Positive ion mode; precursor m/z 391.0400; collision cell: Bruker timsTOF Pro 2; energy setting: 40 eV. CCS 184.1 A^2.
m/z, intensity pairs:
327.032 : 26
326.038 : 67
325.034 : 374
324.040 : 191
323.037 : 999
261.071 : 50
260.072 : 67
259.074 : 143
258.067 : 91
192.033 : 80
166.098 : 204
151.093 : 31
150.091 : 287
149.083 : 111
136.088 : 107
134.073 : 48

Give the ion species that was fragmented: [M+H]+. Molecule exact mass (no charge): 390.0320. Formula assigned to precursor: C14H17Cl2N4O3S+. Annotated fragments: 323.037 C13H12ClN4O2S+; 166.098 C8H12N3O+; 149.083 C7H9N4+; 136.088 C7H10N3+. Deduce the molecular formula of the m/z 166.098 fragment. C8H12N3O+. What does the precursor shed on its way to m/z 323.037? CH5ClO. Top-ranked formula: C14H16Cl2N4O3S. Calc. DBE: 8. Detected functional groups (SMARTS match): methoxy; sulfonamide; benzene ring; aryl chloride. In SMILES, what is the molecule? COCc1nc2n(n1)CCCC2NS(=O)(=O)c1cc(Cl)ccc1Cl.
